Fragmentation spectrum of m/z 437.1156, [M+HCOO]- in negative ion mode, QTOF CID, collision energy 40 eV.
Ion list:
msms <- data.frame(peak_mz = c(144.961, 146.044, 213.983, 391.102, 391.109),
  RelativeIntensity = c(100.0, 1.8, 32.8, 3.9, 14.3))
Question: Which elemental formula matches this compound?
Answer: C19H22Cl2N4O
Question: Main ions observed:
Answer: 391.109 C19H21Cl2N4O-, 213.983 C9H6Cl2NO-, 144.961 C6H3Cl2-
Question: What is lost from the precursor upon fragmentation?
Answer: CH2O2 (formic acid from the adduct) to 391.109
Question: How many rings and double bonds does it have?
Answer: 10
Question: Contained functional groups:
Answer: urea, benzene ring, pyridine, piperidine, aryl chloride
Question: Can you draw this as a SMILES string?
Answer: c1cc(Cl)c(Cl)cc1C(C)NC(=O)NC1CCN(c2ccccn2)CC1
Question: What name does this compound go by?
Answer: 1-[1-(3,4-dichlorophenyl)ethyl]-3-[1-(pyridin-2-yl)piperidin-4-yl]urea
